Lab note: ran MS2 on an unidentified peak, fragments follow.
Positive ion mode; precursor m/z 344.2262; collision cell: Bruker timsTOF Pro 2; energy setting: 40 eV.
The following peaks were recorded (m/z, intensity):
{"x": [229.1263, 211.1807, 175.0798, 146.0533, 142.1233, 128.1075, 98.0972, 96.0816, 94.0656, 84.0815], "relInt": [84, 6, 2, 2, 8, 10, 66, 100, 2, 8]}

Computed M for [M+H]+: 344.2262 - 1.0073 = 343.2189
16 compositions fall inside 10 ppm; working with C16H27F2N5O (+1.6 ppm; RDBE 5).
Main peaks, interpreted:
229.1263 C10H15F2N4+, loss of C6H13NO
211.1807 C12H23N2O+, loss of C4H5F2N3
142.1233 C8H16NO+, loss of C8H12F2N4
128.1075 C7H14NO+, loss of C9H14F2N4
98.0972 C6H12N+, loss of C10H16F2N4O
96.0816 C6H10N+, loss of C10H18F2N4O
84.0815 C5H10N+, loss of C11H18F2N4O
Substructure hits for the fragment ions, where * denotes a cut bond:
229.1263 *CC1CCCN1Cc1ncnn1CC(F)F
211.1807 *CN1CCCC1CN1CC(C)OC(C)C1
142.1233 *C(*)CN1CC(C)OC(C)C1
128.1075 *CN1CC(C)OC(C)C1
Thus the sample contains 4-[(1-{[1-(2,2-difluoroethyl)-1H-1,2,4-triazol-5-yl]methyl}pyrrolidin-2-yl)methyl]-2,6-dimethylmorpholine (C16H27F2N5O), drawn as CC1CN(CC2CCCN2Cc2ncnn2CC(F)F)CC(C)O1.
